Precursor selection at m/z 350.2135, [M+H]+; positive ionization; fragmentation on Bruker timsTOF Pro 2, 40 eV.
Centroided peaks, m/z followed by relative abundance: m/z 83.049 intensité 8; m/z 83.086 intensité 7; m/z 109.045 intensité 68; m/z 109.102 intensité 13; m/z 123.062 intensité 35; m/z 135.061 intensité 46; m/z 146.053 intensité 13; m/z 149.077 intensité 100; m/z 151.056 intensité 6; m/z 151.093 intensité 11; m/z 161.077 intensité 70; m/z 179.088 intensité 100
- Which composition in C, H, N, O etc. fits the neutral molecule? C20H28FNO3
- Proposed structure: C1(C(=O)NCC2CCOC2C(C)C)(c2cccc(F)c2)CCOCC1
